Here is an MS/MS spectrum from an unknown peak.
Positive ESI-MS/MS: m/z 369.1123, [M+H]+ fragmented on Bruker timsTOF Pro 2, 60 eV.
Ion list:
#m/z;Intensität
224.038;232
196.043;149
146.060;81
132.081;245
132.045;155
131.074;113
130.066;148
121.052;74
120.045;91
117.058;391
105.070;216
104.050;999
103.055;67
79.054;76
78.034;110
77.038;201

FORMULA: C16H20N2O6S
SMILES: COC(=O)C1CC(O)CN1C(=O)c1cccc(N2CCCS2(=O)=O)c1
